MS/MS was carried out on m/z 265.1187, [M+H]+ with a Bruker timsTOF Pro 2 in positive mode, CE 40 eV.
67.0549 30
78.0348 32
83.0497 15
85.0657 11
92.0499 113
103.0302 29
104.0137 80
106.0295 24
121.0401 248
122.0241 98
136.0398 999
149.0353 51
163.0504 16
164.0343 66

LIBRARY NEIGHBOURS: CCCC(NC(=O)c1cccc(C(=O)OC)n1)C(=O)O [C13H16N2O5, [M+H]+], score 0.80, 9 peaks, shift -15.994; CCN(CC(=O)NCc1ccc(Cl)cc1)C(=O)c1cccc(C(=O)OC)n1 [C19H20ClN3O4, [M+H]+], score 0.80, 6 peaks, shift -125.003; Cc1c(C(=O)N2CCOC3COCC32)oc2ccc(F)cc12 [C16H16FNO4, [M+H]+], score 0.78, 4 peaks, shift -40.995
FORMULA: C13H16N2O4
RDBE: 7
SMILES: COC(=O)c1cccc(C(=O)NC2CCOCC2)n1
NAME: methyl 6-[(oxan-4-yl)carbamoyl]pyridine-2-carboxylate
